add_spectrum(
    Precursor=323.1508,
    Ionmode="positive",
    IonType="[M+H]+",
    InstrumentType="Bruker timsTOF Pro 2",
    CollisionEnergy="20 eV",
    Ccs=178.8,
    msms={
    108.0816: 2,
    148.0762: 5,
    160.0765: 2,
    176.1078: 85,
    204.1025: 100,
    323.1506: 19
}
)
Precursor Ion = C18H19N4O2+
Formula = C18H18N4O2
Smiles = N#Cc1cccnc1NCc1cccc(NC(=O)C2CCCO2)c1
